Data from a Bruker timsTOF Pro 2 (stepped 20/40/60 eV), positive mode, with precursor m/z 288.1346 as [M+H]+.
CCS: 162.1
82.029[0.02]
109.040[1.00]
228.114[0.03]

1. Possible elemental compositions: C15H17N3O3 (+1.2 ppm), C13H22NO4P (-4.6 ppm), C8H14FN9O2 (+6.5 ppm), C10H23F2N3S2 (-9.8 ppm); 29 CHNOPSFCl formulas within 10 ppm
2. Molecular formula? C15H17N3O3
3. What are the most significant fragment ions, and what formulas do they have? 228.114 C13H14N3O+, 109.040 C5H5N2O+
4. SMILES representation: COC(=O)C(Cc1ccccc1)NC(=O)c1cnn(C)c1
